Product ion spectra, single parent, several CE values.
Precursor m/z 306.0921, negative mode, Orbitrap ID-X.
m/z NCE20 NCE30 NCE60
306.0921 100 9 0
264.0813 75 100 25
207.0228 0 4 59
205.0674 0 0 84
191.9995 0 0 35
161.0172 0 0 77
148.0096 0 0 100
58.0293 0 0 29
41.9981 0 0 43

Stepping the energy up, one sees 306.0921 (C14H16N3O3S-) lose its lead to 148.0096 (C7H4N2S-).
Q: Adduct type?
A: [M-H]-
Q: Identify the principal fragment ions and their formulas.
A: 264.0813 C12H14N3O2S-, 207.0228 C9H7N2O2S-, 205.0674 C10H11N3S-, 191.9995 C8H4N2O2S-, 161.0172 C8H5N2S-, 148.0096 C7H4N2S-, 58.0293 C2H4NO-, 41.9981 CNO-
Q: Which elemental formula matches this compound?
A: C14H17N3O3S
Q: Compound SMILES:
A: COC(=O)c1cnc(NCCCNC(C)=O)c2ccsc12
